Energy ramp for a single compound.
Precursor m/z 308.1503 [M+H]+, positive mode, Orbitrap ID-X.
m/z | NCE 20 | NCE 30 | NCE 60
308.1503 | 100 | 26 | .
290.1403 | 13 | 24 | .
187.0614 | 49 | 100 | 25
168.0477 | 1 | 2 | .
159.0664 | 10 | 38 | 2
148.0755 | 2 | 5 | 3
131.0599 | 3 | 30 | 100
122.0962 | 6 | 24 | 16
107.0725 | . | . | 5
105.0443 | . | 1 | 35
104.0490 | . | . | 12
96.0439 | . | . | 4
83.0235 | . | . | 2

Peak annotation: 290.1403 C17H16N5+, 187.0614 C9H7N4O+, 159.0664 C8H7N4+, 122.0962 C8H12N+, 104.0490 C7H6N+. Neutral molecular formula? C17H17N5O. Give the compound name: N~1~-(3,5-DIMETHYLPHENYL)-2-[3-(2-PYRIDYL)-1H-1,2,4-TRIAZOL-5-YL]ACETAMIDE. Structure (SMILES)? c1(CC(=O)Nc2cc(C)cc(C)c2)nc(-c2ccccn2)n[nH]1.
